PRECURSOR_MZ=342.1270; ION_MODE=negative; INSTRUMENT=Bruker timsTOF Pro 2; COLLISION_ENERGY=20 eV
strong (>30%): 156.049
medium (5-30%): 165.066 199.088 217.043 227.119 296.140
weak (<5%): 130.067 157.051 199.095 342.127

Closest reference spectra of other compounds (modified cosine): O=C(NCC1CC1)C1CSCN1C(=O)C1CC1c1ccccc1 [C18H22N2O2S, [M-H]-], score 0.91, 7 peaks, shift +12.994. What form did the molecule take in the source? [M-H]-. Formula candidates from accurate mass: C13H21F4N3OS (+0.4 ppm), C18H18FN3O3 (+3.1 ppm), C18H21N3O2S (-3.4 ppm), C11H26N3O5PS (+3.5 ppm); 59 CHNOPSFCl formulas within 10 ppm. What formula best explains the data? C18H21N3O2S. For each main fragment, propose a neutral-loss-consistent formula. 296.140 C17H18N3O2-; 217.043 C11H9N2OS-; 199.088 C12H11N2O-; 165.066 C8H9N2O2-; 156.049 C7H10NOS-. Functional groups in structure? amide; thioether; benzene ring; indole. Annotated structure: Cn1c(C(=O)N2CSCC2C(=O)NCC2CC2)cc2ccccc21. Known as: N-(cyclopropylmethyl)-3-(1-methyl-1H-indole-2-carbonyl)-1,3-thiazolidine-4-carboxamide.
